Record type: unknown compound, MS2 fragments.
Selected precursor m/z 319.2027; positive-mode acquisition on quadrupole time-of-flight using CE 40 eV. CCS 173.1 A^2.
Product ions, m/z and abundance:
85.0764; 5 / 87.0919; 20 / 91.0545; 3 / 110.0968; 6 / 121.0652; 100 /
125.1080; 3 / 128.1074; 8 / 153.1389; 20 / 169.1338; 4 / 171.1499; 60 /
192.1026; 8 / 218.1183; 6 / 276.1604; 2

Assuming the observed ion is [M+H]+, M is 319.2027 - 1.0073 = 318.1954 Da.
Note: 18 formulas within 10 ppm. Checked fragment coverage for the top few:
C18H26N2O3 +3.4 ppm, 100%
C12H27N6O2P +6.6 ppm, 96%
C11H23FN8O2 +8.2 ppm, 96%
Of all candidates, C18H26N2O3 explains the product ions best (+3.4 ppm, RDBE 7).
Proposed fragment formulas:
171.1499 C9H19N2O+, loss of C9H8O2
153.1389 C9H17N2+, loss of C9H10O3
128.1074 C7H14NO+, loss of C11H13NO2
121.0652 C8H9O+, loss of C10H18N2O2; methoxybenzyl
87.0919 C4H11N2+, loss of C14H16O3
Fragment-to-structure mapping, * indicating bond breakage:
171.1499 *N1CCN(C2CCCC2O)CC1
153.1389 *C1CCCC1N1CCN(*)CC1
121.0652 *Cc1ccc(OC)cc1
87.0919 *N1CCN(*)CC1
It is 1-[4-(2-hydroxycyclopentyl)piperazin-1-yl]-2-(4-methoxyphenyl)ethan-1-one, C18H26N2O3; SMILES string COc1ccc(CC(=O)N2CCN(C3CCCC3O)CC2)cc1.
